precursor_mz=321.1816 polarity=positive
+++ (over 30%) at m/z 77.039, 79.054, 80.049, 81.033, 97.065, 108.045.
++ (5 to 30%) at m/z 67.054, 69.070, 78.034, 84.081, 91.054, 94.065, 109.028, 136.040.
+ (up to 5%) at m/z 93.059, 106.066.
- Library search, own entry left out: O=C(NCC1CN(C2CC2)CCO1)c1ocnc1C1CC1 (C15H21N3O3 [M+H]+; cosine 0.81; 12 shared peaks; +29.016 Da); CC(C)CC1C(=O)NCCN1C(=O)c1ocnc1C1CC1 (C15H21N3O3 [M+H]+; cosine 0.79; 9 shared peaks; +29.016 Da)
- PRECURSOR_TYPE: [M+H]+
- Which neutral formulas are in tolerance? C10H24N8O2S (+0.1 ppm), C10H21F5N6 (-1.4 ppm), C18H20N6 (-1.9 ppm), C17H24N2O4 (+2.2 ppm); 27 CHNOPSFCl formulas within 10 ppm
- Predicted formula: C17H24N2O4
- Which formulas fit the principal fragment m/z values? 108.045 C6H6NO+; 97.065 C6H9O+; 81.033 C5H5O+; 80.049 C5H6N+; 79.054 C6H7+
- IHD? 7
- Enter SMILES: CC1(C)CN(C(=O)c2ocnc2C2CC2)CC2(CCCOC2)O1
- Which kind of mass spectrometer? Bruker timsTOF Pro 2
- CE: 60 eV
- Collision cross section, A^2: 173.4
